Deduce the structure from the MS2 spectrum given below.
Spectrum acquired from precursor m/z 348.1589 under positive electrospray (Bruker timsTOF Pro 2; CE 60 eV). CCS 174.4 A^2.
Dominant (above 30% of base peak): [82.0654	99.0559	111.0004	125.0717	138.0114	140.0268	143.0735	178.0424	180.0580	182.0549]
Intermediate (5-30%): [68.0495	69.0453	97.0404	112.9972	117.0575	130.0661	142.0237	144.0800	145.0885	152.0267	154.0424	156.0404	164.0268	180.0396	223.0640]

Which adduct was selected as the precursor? [M+H]+. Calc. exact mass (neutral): 347.1513. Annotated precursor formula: C17H23ClN5O+. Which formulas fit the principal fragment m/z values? 180.0580 C10H11ClN+; 178.0424 C10H9ClN+; 138.0114 C7H5ClN+; 125.0717 C6H9N2O+; 111.0004 C6H4Cl+. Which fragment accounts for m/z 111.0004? C6H4Cl+. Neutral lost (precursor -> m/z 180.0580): C7H12N4O. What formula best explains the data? C17H22ClN5O. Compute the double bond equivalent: 9. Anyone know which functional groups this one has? aniline nitrogen, urea, benzene ring, pyrrolidine, imidazole, aryl chloride. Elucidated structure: Clc1cccc(N2CCC(NC(=O)NCCCn3ccnc3)C2)c1.
